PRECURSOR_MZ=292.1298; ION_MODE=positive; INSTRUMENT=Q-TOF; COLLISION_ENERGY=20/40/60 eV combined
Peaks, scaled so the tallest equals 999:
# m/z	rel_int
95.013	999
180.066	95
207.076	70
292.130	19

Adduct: [M+H]+
Formula: C14H17N3O4
Smiles: CC(C)c1nnc(C2COCCN2C(=O)c2ccoc2)o1
